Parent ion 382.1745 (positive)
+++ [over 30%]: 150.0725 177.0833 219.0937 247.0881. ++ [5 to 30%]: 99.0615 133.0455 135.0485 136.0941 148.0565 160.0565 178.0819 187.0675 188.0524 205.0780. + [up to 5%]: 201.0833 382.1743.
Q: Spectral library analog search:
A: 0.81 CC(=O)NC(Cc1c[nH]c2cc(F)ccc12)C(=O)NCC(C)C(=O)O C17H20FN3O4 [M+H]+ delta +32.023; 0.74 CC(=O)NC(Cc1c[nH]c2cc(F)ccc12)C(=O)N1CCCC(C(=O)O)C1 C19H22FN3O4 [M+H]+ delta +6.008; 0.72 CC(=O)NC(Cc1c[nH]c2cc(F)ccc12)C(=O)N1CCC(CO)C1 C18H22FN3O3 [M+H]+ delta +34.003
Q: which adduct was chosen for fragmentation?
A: [M+H]+
Q: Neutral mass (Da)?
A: 381.1664
Q: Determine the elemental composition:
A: C19H22F3N3O2
Q: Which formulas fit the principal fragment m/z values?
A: 247.0881 C13H12FN2O2+, 219.0937 C9H13F2N2O2+, 177.0833 C7H11F2N2O+
Q: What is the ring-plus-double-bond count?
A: 9
Q: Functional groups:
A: amide, benzene ring, indole, aryl fluoride
Q: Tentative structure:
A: CC(=O)NC(Cc1c[nH]c2cc(F)ccc12)C(=O)NC1CCC(F)(F)CC1
Q: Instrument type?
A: Bruker timsTOF Pro 2
Q: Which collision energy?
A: stepped 20/40/60 eV
Q: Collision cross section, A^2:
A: 186.5
